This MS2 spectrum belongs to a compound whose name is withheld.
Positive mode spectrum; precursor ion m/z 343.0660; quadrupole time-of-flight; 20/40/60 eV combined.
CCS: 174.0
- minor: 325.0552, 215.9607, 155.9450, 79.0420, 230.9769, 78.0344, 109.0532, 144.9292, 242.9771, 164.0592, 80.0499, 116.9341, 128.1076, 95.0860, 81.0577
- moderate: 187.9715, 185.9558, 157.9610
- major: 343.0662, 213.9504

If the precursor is [M+H]+, then M = 343.0660 - 1.0073 = 342.0587 Da.
Allowing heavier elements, C14H19BrN2O3 fits at +2.4 ppm (RDBE 6).
Interpreting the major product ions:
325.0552 C14H18BrN2O2+, loss of water (H2O)
213.9504 C7H5BrNO2+, loss of C7H15NO
187.9715 C6H7BrNO+, loss of C8H13NO2
185.9558 C6H5BrNO+, loss of C8H15NO2
157.9610 C5H5BrN+, loss of C9H15NO3
155.9450 C5H3BrN+, loss of C9H17NO3
Parts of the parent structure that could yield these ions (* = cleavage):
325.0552 *CC1(C)CCN(C(=O)c2cc(=O)n(C)cc2Br)CC1
213.9504 *C(=O)c1cc(=O)n(C)cc1Br
187.9715 *c1cc(=O)n(C)cc1Br
185.9558 *c1cc(=O)n(C)cc1Br
The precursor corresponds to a C14H19BrN2O3 species with structure Cn1cc(Br)c(C(=O)N2CCC(C)(CO)CC2)cc1=O.
